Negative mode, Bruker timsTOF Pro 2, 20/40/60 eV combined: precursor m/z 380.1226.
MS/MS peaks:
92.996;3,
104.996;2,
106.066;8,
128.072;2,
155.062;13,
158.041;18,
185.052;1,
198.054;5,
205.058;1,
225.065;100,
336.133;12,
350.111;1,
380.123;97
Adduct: [M-H]-
Formula: C18H18F3N3O3
Smiles: Cc1ccccc1-n1ncc(C(=O)N2CCC(C)(C(=O)O)C2)c1C(F)(F)F
Name: 3-methyl-1-[1-(2-methylphenyl)-5-(trifluoromethyl)-1H-pyrazole-4-carbonyl]pyrrolidine-3-carboxylic acid
